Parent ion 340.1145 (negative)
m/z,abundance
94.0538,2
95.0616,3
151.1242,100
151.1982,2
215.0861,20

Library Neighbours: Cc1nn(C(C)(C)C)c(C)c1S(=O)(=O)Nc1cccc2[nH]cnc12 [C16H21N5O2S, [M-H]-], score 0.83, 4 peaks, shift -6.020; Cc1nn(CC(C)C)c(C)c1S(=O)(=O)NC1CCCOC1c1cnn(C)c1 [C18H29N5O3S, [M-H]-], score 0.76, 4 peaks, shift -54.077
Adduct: [M-H]-
Formula: C15H20FN3O3S
Precursor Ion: C15H19FN3O3S-
Rdbe: 7
Smiles: C(C)(C)Cn1nc(C)c(S(=O)(=O)Nc2c(O)cccc2F)c1C
Instrument: Bruker timsTOF Pro 2
Collision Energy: 40 eV
Ccs: 173.2
